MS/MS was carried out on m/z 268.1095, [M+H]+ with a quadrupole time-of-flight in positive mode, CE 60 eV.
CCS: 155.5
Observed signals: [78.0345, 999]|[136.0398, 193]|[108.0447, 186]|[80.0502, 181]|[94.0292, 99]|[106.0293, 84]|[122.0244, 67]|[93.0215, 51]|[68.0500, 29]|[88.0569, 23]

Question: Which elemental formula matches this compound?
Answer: C12H14FN3O3
Question: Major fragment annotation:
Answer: 136.0398 C7H6NO2+, 108.0447 C6H6NO+, 106.0293 C6H4NO+, 94.0292 C5H4NO+
Question: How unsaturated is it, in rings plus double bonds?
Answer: 7
Question: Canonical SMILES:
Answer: COc1ncccc1C(=O)N1CC(F)CC1C(N)=O
